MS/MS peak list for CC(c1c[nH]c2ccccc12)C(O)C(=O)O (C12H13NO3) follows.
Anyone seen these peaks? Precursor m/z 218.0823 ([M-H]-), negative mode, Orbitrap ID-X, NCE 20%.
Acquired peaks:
peak 72.9928 / 6
peak 75.0084 / 5
peak 116.0503 / 30
peak 156.0815 / 3
peak 172.0764 / 19
peak 218.0813 / 100
